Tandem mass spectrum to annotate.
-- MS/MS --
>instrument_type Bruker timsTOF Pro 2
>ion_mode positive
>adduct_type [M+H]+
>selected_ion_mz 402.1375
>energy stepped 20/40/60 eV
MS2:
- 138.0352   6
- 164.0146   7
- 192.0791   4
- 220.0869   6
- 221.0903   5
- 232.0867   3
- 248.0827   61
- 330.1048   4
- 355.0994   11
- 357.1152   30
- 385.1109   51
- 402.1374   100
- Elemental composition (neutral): C22H16FN5O2
- Give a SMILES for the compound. c1ccccc1-n1cc(C(=O)Nc2ccc(F)c(C(N)=O)c2)c(-c2cccnc2)n1
